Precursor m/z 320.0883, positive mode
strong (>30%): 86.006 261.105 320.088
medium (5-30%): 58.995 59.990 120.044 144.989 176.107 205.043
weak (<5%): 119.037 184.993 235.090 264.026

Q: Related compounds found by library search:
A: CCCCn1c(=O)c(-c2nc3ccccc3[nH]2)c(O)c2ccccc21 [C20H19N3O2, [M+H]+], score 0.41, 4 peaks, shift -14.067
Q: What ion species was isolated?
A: [M+H-H2O]+
Q: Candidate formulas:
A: C15H19N3O2S2 (-0.8 ppm), C12H23ClF3NS2 (+1.0 ppm), C12H17F2N3O4S (+2.4 ppm), C15H14ClF2N5 (+3.0 ppm); 42 CHNOPSFCl formulas within 5 ppm
Q: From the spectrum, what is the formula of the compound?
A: C15H19N3O2S2
Q: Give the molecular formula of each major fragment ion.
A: 176.107 C11H14NO+; 120.044 C7H6NO+; 86.006 C3H4NS+
Q: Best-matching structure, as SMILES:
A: CCCCOc1cccc(C(=O)NC(=S)NC2=NCCS2)c1
Q: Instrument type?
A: Orbitrap ID-X
Q: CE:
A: stepped or merged NCE 20/45/60
